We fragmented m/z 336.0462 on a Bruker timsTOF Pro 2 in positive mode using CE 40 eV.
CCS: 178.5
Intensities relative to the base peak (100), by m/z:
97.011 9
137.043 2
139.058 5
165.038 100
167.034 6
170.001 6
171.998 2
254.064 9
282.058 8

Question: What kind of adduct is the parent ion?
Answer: [M+H]+
Question: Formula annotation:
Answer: C16H14ClNO3S
Question: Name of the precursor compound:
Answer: 4-chloro-3-(4,5,6,7-tetrahydro-1-benzothiophene-2-amido)benzoic acid
Question: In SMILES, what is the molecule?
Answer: c1(Cl)ccc(C(=O)O)cc1NC(=O)c1cc2c(s1)CCCC2
